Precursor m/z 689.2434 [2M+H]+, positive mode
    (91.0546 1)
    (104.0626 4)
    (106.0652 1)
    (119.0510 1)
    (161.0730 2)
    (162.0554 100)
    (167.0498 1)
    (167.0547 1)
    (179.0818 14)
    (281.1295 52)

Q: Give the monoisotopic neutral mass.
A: 344.1195
Q: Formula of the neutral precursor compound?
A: C18H20N2O3S
Q: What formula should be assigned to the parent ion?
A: C36H41N4O6S2+
Q: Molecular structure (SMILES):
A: CNC(=O)c1cccc(C(=O)NC(CS(C)=O)c2ccccc2)c1
Q: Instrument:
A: Bruker timsTOF Pro 2
Q: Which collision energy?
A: 60 eV
Q: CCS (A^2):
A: 250.8
